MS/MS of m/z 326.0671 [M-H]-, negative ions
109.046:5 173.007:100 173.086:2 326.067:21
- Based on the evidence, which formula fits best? C15H15F2NO3S
- 2D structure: Cc1c(F)cccc1S(=O)(=O)NC(CO)c1ccccc1F
- Instrument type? Bruker timsTOF Pro 2
- Energy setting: 20 eV
- Collision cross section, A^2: 165.0
